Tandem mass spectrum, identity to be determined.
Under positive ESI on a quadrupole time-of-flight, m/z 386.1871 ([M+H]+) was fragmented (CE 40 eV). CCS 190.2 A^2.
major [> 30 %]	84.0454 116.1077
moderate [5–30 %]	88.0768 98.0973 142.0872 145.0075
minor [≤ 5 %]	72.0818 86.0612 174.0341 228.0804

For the [M+H]+ case the neutral comes to 386.1871 - 1.0073 = 385.1798 Da.
Mass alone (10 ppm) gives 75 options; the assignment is C16H27N5O4S, error +3.8 ppm, RDBE 6.
Annotated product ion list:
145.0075 C4H5N2O2S+, loss of C12H23N3O2
116.1077 C6H14NO+, loss of C10H14N4O3S
98.0973 C6H12N+, loss of C10H16N4O4S
88.0768 C4H10NO+, loss of C12H18N4O3S
84.0454 C4H6NO+, loss of C12H22N4O3S
Substructures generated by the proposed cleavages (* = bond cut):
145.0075 *S(=O)(=O)c1cnn(C)c1
116.1077 *N1CCCOCC1C
ID: CC1COCCCN1C(=O)NC1CCN(S(=O)(=O)c2cnn(C)c2)CC1  FORMULA: C16H27N5O4S
